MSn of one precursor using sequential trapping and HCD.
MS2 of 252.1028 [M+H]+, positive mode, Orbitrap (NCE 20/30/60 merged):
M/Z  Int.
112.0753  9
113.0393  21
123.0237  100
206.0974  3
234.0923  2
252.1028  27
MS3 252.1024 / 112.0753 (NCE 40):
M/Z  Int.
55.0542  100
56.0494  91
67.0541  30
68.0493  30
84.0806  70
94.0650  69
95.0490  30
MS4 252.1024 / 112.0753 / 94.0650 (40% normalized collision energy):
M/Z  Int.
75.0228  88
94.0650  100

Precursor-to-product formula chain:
C13H15FNO3+, minus C7H5FO2 gives C6H10NO+, minus H2O gives C6H8N+
{"formula": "C13H14FNO3", "smiles": "O=C(O)C1CCN(C(=O)c2ccc(F)cc2)CC1", "name": "1-(4-fluorobenzoyl)piperidine-4-carboxylic acid"}
